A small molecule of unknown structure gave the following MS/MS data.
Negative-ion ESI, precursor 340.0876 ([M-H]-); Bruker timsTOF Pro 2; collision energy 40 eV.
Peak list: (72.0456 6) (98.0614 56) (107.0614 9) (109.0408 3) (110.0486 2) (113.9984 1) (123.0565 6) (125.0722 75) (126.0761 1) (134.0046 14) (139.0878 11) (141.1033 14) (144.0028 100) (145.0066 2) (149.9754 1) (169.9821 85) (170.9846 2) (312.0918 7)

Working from [M-H]-: M = 340.0876 + 1.0073 = 341.0949 Da.
formula_candidates=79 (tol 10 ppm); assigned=C15H17ClFN3O3; error=+1.8 ppm; rdbe=8
Assign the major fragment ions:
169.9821 C7H2ClFNO-, loss of C8H14N2O2
144.0028 C6H4ClFN-, loss of C9H12N2O3
141.1033 C7H13N2O-, loss of C8H3ClFNO2
139.0878 C7H11N2O-, loss of C8H5ClFNO2
134.0046 C7HFNO-, loss of C8H15ClN2O2
125.0722 C6H9N2O-, loss of C9H7ClFNO2
98.0614 C5H8NO-, loss of C10H8ClFN2O2
Suggested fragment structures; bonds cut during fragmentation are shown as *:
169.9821 *C(=O)Nc1ccc(Cl)c(F)c1
144.0028 *Nc1ccc(Cl)c(F)c1
141.1033 *N1CCN(C)C(=O)C1(C)C
139.0878 *N1CCN(C)C(=O)C1(C)C
Note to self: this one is N1(C)CCN(C(=O)C(=O)Nc2ccc(Cl)c(F)c2)C(C)(C)C1=O, C15H17ClFN3O3.
